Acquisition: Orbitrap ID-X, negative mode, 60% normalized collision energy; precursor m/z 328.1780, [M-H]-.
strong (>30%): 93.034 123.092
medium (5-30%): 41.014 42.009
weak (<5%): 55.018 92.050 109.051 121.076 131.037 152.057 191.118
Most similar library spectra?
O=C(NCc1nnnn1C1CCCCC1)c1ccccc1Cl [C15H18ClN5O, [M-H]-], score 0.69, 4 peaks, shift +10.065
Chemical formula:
C17H23N5O2
What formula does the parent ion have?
C17H22N5O2-
Seeing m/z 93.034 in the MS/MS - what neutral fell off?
C11H17N5O
Deduced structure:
CC(Oc1ccccc1)C(=O)NCc1nnnn1C1CCCCC1
